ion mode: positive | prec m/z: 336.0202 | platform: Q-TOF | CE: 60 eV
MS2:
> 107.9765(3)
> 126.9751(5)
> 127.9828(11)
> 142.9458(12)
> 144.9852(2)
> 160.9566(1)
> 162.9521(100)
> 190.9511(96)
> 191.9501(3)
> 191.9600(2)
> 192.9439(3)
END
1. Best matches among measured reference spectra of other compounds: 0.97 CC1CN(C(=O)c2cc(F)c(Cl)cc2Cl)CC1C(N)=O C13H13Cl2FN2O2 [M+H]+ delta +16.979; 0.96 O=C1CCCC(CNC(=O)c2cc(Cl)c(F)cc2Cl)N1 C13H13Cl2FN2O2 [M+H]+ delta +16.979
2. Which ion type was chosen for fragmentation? [M+H]+
3. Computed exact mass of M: 335.0127
4. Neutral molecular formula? C13H12Cl2FNO4
5. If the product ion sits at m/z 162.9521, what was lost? C7H11NO4
6. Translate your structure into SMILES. COC(=O)C1CC(O)CN1C(=O)c1cc(F)c(Cl)cc1Cl
7. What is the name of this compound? methyl (2S,4R)-1-(2,4-dichloro-5-fluorobenzoyl)-4-hydroxypyrrolidine-2-carboxylate
